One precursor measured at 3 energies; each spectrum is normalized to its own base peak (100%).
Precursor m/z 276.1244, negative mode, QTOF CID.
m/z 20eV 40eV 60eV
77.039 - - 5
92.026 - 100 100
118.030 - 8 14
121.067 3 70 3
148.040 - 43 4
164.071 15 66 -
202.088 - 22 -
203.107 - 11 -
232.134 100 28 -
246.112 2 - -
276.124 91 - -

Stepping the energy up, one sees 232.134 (C14H18NO2-) lose its lead to 92.026 (C6H4O-).
ADDUCT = [M-H]-
FRAGMENTS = 232.134 C14H18NO2-; 203.107 C13H15O2-; 202.088 C12H12NO2-; 164.071 C9H10NO2-; 148.040 C8H6NO2-; 121.067 C8H9O-; 118.030 C7H4NO-; 92.026 C6H4O-
FORMULA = C15H19NO4
SMILES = CCOc1cccc(C(=O)N2CCC(C)(C(=O)O)C2)c1
